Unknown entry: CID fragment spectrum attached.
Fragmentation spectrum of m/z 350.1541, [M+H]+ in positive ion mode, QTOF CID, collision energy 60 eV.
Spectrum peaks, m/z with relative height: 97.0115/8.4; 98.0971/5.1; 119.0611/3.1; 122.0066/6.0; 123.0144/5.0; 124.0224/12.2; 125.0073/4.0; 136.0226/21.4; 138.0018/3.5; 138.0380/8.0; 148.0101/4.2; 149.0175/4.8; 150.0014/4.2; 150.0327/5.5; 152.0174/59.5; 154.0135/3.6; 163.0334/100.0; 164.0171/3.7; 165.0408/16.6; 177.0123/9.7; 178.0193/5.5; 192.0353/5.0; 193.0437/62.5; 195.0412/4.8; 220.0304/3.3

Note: [M+H]+ assumed; M = 350.1541 - 1.0073 = 349.1468 Da.
Only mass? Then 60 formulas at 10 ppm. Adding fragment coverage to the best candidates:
C17H23N3O3S +2.3 ppm, 92%
C11H24N7O2PS +5.3 ppm, 93%
C14H21F2N3O5 +5.4 ppm, 78%
C10H23F3N5O3P -6.4 ppm, 78%
Rather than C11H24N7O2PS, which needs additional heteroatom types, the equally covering C17H23N3O3S is selected (+2.3 ppm, RDBE 8).
Subformula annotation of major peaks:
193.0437 C9H9N2OS+, loss of C8H15NO2
192.0353 C9H8N2OS+, loss of C8H16NO2
178.0193 C8H6N2OS+, loss of C9H18NO2
177.0123 C8H5N2OS+, loss of C9H19NO2
163.0334 C8H7N2S+, loss of C9H17NO3
149.0175 C7H5N2S+, loss of C10H19NO3
98.0971 C6H12N+, loss of C11H12N2O3S
Fragment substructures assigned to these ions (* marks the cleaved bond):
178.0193 *c1nc(OC)c2c(C)c(*)sc2n1
177.0123 *c1nc(OC)c2c(C)c(*)sc2n1
98.0971 *N1CCCCCC1
In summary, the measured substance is COCc1nc(OC)c2c(C)c(C(=O)N3CCCCCC3)sc2n1, of composition C17H23N3O3S.
